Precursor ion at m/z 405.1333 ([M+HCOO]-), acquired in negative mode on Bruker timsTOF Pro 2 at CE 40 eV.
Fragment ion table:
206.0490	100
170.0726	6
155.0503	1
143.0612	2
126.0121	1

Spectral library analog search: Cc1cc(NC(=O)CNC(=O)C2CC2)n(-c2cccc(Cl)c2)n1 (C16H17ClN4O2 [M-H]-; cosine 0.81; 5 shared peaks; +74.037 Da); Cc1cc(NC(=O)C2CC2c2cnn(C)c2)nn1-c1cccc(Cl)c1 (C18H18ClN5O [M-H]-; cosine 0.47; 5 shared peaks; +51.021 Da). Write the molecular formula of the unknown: C18H21ClN4O2. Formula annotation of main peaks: 206.0490 C10H9ClN3-; 170.0726 C10H8N3-. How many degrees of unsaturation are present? 10. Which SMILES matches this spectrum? Cc1cc(NC(=O)NC23CC2COC3(C)C)nn1-c1cccc(Cl)c1.
